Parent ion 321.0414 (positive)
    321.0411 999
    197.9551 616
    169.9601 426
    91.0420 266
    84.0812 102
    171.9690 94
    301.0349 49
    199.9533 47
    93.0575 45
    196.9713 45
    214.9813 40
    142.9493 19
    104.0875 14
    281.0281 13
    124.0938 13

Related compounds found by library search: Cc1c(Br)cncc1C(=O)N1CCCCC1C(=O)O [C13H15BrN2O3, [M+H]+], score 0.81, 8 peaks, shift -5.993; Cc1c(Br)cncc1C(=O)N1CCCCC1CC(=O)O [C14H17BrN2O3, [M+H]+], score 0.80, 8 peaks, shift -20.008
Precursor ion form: [M+H]+
Proposed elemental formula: C12H15BrF2N2O
Write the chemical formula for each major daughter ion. 301.0349 C12H15BrFN2O+, 197.9551 C7H5BrNO+, 169.9601 C6H5BrN+, 91.0420 C6H5N+, 84.0812 C5H10N+
functional_groups: amide; pyridine; aryl bromide
Proposed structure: Cc1c(Br)cncc1C(=O)NC(C)(C)C(C)(F)F
Instrument: Bruker timsTOF Pro 2
Collision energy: 20/40/60 eV combined
CCS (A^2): 164.4
